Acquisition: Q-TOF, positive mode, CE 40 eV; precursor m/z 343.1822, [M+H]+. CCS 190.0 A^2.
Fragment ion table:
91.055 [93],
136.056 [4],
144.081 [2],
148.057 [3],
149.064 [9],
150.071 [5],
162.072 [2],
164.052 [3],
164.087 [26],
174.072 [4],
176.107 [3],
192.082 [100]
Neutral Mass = 342.1744
Fragments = 192.082 C11H11FNO+, 164.087 C10H11FN+, 150.071 C9H9FN+, 149.064 C9H8FN+, 91.055 C7H7+
Diagnostic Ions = 91.055 = benzyl/tropylium
Formula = C20H23FN2O2
Smiles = Cc1ccc(F)cc1NC(=O)CC1CN(Cc2ccccc2)CCO1
Name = 2-(4-benzylmorpholin-2-yl)-N-(5-fluoro-2-methylphenyl)acetamide
